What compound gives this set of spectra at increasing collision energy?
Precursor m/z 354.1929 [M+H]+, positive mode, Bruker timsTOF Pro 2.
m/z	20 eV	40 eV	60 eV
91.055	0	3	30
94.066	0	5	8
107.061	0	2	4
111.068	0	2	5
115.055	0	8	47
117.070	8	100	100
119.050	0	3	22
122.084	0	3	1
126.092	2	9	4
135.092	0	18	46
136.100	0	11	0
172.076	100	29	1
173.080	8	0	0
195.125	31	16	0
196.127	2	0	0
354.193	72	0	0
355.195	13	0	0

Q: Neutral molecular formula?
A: C19H23N5O2
Q: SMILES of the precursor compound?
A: COC1CN(Cc2ncc(-c3ccc(C)cc3)o2)CC1c1cn(C)nn1
